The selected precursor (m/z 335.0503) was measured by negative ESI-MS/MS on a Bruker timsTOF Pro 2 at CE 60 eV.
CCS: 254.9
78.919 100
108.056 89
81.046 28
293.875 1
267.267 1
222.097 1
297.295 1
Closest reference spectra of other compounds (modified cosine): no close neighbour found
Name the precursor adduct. [M-H]-
Exact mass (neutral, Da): 336.0586
Neutral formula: C14H17BrN4O
Annotated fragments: 108.056 C5H6N3-; 81.046 C4H5N2-; 78.919 Br-
How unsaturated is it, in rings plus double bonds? 8
Report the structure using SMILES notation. C(=O)(NC(C)(C)c1c[nH]nn1)c1cc(Br)ccc1CC
